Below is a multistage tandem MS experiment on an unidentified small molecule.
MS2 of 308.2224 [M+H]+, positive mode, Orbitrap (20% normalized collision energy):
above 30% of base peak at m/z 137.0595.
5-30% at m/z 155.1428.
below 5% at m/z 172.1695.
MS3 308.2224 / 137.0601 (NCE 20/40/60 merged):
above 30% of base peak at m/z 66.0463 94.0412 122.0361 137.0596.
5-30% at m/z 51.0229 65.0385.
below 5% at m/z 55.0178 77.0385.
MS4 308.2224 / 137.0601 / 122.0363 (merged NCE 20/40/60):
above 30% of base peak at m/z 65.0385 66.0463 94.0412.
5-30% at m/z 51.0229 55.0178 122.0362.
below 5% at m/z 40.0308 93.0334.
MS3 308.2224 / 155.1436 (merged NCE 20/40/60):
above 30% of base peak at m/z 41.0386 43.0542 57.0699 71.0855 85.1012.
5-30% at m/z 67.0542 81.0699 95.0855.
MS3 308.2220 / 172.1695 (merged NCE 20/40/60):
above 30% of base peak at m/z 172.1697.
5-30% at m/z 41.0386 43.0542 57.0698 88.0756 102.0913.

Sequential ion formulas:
C18H30NO3+, minus C10H21NO gives C8H9O2+, minus CH3 gives C7H6O2+
C18H30NO3+, minus C8H11NO2 gives C10H19O+
C18H30NO3+, minus C8H8O2 gives C10H22NO+
What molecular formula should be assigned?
C18H29NO3
Inferred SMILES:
CCCCCCCCCC(=O)NCc1ccc(O)c(OC)c1
Name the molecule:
n-vanillyldecanamide
Taxonomic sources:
Capsicum annuum
